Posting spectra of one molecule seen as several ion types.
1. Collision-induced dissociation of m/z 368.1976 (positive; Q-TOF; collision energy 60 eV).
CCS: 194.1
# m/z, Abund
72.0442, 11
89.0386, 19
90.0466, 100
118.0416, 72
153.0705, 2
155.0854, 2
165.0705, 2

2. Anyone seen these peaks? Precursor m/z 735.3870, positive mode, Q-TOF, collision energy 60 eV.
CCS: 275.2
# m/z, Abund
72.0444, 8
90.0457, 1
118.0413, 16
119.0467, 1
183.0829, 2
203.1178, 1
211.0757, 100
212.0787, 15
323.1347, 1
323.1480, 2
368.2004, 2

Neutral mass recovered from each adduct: 367.1903 from 368.1976 as [M+H]+; 367.1899 from 735.3870 as [2M+H]+.
1. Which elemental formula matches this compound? C21H25N3O3
2. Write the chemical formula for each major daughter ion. from the [M+H]+ precursor, 90.0466 C7H6+, 89.0386 C7H5+, 72.0442 C3H6NO+
3. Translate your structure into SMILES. CN(C)C(=O)N1CCN(C(=O)c2ccc(COc3ccccc3)cc2)CC1
